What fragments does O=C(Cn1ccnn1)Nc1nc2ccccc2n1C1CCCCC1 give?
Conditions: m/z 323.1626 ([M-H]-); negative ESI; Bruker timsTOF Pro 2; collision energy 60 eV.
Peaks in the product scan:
131.0496 27
132.0566 100
142.0411 8
158.0358 29
